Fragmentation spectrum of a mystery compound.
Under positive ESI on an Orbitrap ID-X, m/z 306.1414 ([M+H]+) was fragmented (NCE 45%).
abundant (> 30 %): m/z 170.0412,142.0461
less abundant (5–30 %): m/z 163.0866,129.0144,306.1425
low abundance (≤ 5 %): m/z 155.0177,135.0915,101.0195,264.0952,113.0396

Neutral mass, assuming [M+H]+: 306.1414 - 1.0073 = 305.1341 Da.
Of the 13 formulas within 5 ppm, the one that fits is C16H17F2N3O (+0.5 ppm, RDBE 9).
With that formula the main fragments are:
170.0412 C8H6F2NO+, loss of C8H12N2
163.0866 C9H11N2O+, loss of C7H7F2N
142.0461 C7H6F2N+, loss of C9H12N2O
Cleaved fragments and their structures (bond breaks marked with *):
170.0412 *C(=O)N(C)c1cc(F)ccc1F
163.0866 *C(=O)c1c2c(nn1C)CCCC2
142.0461 *N(C)c1cc(F)ccc1F
The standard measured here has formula C16H17F2N3O and structure CN(C(=O)c1c2c(nn1C)CCCC2)c1cc(F)ccc1F.
